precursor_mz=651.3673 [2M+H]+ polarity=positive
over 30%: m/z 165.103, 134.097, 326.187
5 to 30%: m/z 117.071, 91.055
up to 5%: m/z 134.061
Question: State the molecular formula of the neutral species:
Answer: C19H23N3O2
Question: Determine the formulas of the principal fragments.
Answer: 326.187 C19H24N3O2+; 165.103 C9H13N2O+; 134.097 C9H12N+
Question: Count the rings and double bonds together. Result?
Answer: 10
Question: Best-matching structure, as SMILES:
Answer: c1cccc(CCC(N)C(=O)Nc2ccc(C(=O)NC)cc2C)c1
Question: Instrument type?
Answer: Bruker timsTOF Pro 2
Question: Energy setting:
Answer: 40 eV
Question: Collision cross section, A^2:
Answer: 255.8
